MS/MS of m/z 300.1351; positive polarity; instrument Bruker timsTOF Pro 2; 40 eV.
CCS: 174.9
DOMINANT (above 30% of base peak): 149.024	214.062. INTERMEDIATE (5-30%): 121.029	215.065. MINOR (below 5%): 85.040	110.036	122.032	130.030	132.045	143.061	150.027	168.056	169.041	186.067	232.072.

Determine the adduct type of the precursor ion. [M+H]+. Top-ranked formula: C16H17N3O3. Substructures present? carboxylic acid, amide, benzene ring, pyrazole. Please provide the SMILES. O=C(O)c1cccc(C(=O)Nc2ccnn2CC2CCC2)c1. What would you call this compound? 3-{[1-(cyclobutylmethyl)-1H-pyrazol-5-yl]carbamoyl}benzoic acid.
